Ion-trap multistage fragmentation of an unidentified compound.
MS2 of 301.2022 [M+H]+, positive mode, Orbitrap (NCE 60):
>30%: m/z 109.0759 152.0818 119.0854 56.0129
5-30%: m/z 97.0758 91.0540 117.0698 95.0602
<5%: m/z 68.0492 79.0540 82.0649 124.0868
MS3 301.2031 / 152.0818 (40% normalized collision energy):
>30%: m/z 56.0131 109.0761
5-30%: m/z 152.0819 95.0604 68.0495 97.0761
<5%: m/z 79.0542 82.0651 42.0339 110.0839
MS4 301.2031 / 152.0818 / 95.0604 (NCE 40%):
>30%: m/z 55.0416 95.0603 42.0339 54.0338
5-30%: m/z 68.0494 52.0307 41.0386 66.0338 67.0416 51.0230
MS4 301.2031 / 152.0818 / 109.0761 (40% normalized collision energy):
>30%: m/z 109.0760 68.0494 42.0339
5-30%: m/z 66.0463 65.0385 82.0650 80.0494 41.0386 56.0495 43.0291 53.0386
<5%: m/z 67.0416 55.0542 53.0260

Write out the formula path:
C17H25N4O+, minus C10H15N gives C7H10N3O+, minus C2H3NO gives C5H7N2+
C17H25N4O+, minus C10H15N gives C7H10N3O+, minus CHNO gives C6H9N2+
What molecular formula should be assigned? C17H24N4O
Annotation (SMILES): Cc1ccc(C(C)N(C)C(=O)NCc2cc(C)nn2C)cc1
